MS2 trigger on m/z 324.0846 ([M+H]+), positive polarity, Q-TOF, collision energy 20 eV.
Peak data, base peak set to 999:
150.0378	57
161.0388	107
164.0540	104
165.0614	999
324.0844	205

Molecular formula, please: C14H17N3O2S2. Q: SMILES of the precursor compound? Cc1n[nH]c(C)c1S(=O)(=O)N1c2ccccc2SCC1C.
